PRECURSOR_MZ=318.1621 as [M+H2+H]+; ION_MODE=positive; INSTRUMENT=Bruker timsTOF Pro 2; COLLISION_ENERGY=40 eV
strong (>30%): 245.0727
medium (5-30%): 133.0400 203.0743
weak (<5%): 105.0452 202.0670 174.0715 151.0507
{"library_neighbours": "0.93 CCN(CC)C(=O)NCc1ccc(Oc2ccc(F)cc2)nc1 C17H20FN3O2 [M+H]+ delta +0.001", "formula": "C17H21N3OS", "smiles": "CC1(C)CNCCC1NC(=O)c1cc(-c2ccccc2)ns1"}
